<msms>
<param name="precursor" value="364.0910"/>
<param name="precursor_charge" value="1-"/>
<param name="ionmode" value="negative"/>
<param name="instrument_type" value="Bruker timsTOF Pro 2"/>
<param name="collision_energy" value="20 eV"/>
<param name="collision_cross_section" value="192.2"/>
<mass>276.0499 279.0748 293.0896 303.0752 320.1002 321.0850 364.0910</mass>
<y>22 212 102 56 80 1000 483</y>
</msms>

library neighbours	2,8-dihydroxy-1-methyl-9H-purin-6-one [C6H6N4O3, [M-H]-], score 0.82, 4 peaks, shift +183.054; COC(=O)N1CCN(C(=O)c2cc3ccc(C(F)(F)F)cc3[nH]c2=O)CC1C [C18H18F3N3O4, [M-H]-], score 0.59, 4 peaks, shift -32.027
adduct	[M-H]-
neutral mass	365.0987
candidate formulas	C17H14F3N3O3 (-1.2 ppm), C9H16ClF4N7O2 (-2.0 ppm), C12H23ClF3N3S2 (+2.4 ppm), C10H20ClF3N5O2P (-3.4 ppm); 118 CHNOPSFCl formulas within 10 ppm
formula	C17H14F3N3O3
neutral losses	CHNO (isocyanic acid) to 321.0850
smiles	O=C1NCCN(C(=O)c2ncccc2O)C1c1ccc(C(F)(F)F)cc1
